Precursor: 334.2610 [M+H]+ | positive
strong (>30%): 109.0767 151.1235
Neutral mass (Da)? 333.2529. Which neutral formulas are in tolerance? C16H36N3O2P (-2.4 ppm), C18H31N5O (+2.6 ppm), C17H35NO5 (+6.6 ppm); 7 CHNOPSFCl formulas within 10 ppm. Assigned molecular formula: C18H31N5O. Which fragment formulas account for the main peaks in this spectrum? 151.1235 C9H15N2+; 109.0767 C6H9N2+. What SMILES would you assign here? N1(Cc2c(C)nn(C(C)C)c2C)CCC(N2CCCNC2=O)CC1. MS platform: Bruker timsTOF Pro 2. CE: 40 eV. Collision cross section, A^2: 184.2.
